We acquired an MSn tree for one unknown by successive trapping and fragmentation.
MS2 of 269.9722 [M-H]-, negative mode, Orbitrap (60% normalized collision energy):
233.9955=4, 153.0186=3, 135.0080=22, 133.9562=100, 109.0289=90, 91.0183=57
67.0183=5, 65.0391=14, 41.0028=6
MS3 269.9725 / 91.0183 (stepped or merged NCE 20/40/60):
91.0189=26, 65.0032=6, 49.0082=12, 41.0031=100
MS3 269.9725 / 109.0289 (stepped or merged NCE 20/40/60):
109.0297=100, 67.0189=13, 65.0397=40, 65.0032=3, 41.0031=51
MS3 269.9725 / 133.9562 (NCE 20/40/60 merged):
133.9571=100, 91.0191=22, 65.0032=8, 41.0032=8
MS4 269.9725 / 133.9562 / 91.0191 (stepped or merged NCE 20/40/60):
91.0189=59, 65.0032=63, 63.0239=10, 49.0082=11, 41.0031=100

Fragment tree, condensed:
C11H6Cl2NO3-, minus C5H3Cl2NO2 gives C6H3O-
C11H6Cl2NO3-, minus C5HCl2NO gives C6H5O2-
C11H6Cl2NO3-, minus C7H4O3 gives C4H2Cl2N-
1. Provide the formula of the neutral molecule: C11H7Cl2NO3
2. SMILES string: O=C(c1cc(Cl)c(Cl)[nH]1)c1c(O)cccc1O
3. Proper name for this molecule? Pyoluteorin
4. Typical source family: Pseudomonadaceae
